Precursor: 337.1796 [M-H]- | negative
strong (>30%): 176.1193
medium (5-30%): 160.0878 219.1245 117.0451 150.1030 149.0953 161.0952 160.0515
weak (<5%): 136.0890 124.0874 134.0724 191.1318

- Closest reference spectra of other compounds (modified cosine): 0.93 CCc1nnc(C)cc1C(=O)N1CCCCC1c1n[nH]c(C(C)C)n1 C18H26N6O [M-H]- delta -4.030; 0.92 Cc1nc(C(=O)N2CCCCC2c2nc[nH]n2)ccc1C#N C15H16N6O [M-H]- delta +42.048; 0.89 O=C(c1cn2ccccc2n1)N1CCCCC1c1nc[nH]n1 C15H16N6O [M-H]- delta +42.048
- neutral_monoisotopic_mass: 338.1855
- What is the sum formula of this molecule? C18H22N6O
- Structure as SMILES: C1CCCN(C(=O)c2ccc(C#N)c(C)n2)C1c1n[nH]c(C(C)C)n1
- MS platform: Bruker timsTOF Pro 2
- Which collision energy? 40 eV
- CCS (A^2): 189.3
